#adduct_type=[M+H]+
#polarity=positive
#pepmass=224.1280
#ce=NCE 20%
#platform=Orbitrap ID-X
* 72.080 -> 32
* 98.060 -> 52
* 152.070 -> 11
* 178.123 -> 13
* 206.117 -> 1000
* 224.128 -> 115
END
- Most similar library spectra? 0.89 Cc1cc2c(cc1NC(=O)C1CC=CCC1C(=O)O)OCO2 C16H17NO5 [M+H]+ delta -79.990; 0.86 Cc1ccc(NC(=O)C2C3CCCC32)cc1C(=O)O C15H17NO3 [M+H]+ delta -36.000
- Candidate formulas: C10H19F2NS (+0.4 ppm), C12H17NO3 (-0.5 ppm), C7H18ClN5O (+3.3 ppm), C6H18N5O2P (+4.1 ppm)
- Formula: C12H17NO3
- Interpreted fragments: 206.117 C12H16NO2+; 98.060 C5H8NO+; 72.080 C4H10N+
- Which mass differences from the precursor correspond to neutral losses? H2O (water) to 206.117
- Propose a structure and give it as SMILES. O=C(O)C1CC=CCC1C(=O)N1CCCC1
